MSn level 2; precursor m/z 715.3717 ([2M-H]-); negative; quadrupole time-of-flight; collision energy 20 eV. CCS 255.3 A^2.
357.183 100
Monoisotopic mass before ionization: 358.1893. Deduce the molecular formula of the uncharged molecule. C20H26N2O4. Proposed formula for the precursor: C40H51N4O8-.
